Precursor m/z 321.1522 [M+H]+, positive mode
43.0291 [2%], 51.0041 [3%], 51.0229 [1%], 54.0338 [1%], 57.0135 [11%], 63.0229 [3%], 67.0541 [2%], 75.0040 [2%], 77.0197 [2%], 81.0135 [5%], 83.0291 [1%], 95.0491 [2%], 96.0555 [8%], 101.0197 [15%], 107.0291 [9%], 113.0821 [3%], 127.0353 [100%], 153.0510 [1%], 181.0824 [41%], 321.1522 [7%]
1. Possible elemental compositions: C16H18F2N4O (+0.2 ppm), C16H26F2S2 (+1.6 ppm), C8H22F2N6O3S (+2.2 ppm), C15H25FO4S (-2.6 ppm), C9H15F3N10 (+5.0 ppm); 19 CHNOPSFCl formulas within 5 ppm
2. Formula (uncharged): C16H18F2N4O
3. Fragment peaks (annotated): 181.0824 C11H11F2+, 127.0353 C7H5F2+, 113.0821 C4H9N4+, 107.0291 C7H4F+, 96.0555 C4H6N3+
4. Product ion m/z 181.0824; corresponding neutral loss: C5H8N4O
5. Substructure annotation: amide; benzene ring; aryl fluoride
6. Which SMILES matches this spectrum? Fc1cc(F)ccc1C1(C(=O)NC(C)c2ncn[nH]2)CCCC1
7. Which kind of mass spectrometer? Orbitrap ID-X, MSn scans merged into one pseudo-MS2
8. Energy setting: NCE 20/30/40/60 merged
